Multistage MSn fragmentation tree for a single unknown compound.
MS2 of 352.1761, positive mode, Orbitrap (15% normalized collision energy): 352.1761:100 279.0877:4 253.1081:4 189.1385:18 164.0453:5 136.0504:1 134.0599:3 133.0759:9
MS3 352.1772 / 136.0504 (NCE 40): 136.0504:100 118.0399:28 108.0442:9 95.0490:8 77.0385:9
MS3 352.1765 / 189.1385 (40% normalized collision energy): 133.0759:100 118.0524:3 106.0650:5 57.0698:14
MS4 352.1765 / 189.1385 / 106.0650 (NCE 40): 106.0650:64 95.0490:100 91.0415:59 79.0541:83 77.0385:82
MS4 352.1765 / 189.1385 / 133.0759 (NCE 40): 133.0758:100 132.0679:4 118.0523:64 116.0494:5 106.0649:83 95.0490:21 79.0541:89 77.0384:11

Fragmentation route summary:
C19H22N5O2+, minus C7H5N3O2 gives C12H17N2+, minus C5H9N gives C7H8N+
C19H22N5O2+, minus C7H5N3O2 gives C12H17N2+, minus C4H8 gives C8H9N2+
1. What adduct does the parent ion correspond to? [M+H]+
2. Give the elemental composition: C19H21N5O2
3. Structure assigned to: N-{2-methyl-4-[(2-methylpropyl)carbamoyl]phenyl}-1H-pyrazolo[4,3-b]pyridine-5-carboxamide
4. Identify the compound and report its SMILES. Cc1cc(C(=O)NCC(C)C)ccc1NC(=O)c1ccc2[nH]ncc2n1
